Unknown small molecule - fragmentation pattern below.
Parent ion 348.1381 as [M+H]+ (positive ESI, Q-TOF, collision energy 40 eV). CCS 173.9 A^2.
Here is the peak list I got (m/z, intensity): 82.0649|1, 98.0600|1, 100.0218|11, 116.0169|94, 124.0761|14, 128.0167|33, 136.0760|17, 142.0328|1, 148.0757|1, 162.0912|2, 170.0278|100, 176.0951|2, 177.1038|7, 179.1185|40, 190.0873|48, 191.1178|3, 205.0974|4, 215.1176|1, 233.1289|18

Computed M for [M+H]+: 348.1381 - 1.0073 = 347.1308
Of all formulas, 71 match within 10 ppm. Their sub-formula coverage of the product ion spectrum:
C17H21N3O3S +1.3 ppm, 98%
C14H22FN3O4S -2.0 ppm, 99%
C11H22N7O2PS +4.3 ppm, 100%
Parsimony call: C17H21N3O3S (+1.3 ppm, RDBE 9) beats C11H22N7O2PS, which covers the fragments equally but needs more heteroatom kinds.
Main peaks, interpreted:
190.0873 C11H12NO2+, loss of C6H10N2OS
179.1185 C10H15N2O+, loss of C7H7NO2S
170.0278 C7H8NO2S+, loss of C10H14N2O
128.0167 C5H6NOS+, loss of C12H16N2O2
116.0169 C4H6NOS+, loss of C13H16N2O2
Candidate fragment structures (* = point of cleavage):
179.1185 *N1CCN(c2ccccc2O)CC1
170.0278 *C(=O)CCn1c(C)csc1=O
128.0167 *Cn1c(C)csc1=O
116.0169 *n1c(C)csc1=O
Answer: C17H21N3O3S, Cc1csc(=O)n1CCC(=O)N1CCN(c2ccccc2O)CC1
